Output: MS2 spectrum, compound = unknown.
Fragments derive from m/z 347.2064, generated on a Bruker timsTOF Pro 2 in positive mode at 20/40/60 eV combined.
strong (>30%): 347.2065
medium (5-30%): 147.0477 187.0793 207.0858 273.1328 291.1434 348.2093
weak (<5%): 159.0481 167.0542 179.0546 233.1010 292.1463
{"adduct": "[M+H]+", "precursor_ion": "C16H26F3N4O+", "formula": "C16H25F3N4O", "smiles": "CC(C)Cn1c(CC(F)(F)F)nnc1N1CC(C)OC2(CCC2)C1"}
